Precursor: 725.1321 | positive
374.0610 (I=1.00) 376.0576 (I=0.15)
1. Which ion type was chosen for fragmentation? [2M+Na]+
2. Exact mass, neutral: 351.0711
3. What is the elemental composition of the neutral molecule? C15H17N3O3S2
4. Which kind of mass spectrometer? Bruker timsTOF Pro 2
5. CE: 20 eV
6. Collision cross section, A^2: 255.3
